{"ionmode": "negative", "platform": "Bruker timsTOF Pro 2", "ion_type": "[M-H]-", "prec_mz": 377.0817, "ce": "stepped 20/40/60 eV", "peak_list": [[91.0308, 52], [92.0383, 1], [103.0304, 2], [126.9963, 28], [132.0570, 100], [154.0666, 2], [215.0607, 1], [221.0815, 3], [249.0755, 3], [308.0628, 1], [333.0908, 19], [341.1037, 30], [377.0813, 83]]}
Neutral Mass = 378.0884
Fragments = 341.1037 C20H13N4O2-; 132.0570 C7H6N3-; 126.9963 C6H4ClO-
Formula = C20H15ClN4O2
Groups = amide, benzene ring, pyridine, aryl chloride
Smiles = c1c(C(=O)Nc2ccccc2Oc2ccccc2Cl)ccc2nnc(C)n12
